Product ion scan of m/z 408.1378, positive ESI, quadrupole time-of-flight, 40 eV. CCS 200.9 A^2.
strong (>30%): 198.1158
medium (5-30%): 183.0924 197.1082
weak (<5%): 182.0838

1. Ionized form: [M+H]+
2. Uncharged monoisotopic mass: 407.1304
3. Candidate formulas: C22H21N3O3S (+0.4 ppm), C13H22ClN7O6 (-3.6 ppm), C12H24F3N5O3S2 (+8.0 ppm); 158 CHNOPSFCl formulas within 10 ppm
4. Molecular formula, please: C22H21N3O3S
5. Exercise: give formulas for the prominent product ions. 197.1082 C13H13N2+; 183.0924 C12H11N2+
6. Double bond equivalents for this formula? 14
7. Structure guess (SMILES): Cc1ccc(Nc2ccccc2NS(=O)(=O)c2ccc3c(c2)CCC(=O)N3)cc1
